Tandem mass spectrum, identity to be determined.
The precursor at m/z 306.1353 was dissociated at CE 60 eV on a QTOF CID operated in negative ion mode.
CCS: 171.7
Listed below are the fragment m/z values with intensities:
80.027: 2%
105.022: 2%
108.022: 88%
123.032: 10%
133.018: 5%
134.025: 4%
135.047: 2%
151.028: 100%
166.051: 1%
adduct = [M-H]-
neutral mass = 307.1420
fragments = 151.028 C7H5NO3-; 134.025 C7H4NO2-; 133.018 C7H3NO2-; 123.032 C6H5NO2-; 108.022 C6H4O2-
formula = C16H21NO5
rdbe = 7
smiles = COc1cccc(C(=O)NC2(CC(=O)O)CCCCC2)c1O
